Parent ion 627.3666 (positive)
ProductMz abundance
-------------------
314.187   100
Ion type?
[2M+H]+
Formula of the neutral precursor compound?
C18H23N3O2
Precursor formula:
C36H47N6O4+
Assigned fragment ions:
314.187 C18H24N3O2+
Instrument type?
Bruker timsTOF Pro 2
CE:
20 eV
Collision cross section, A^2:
260.9
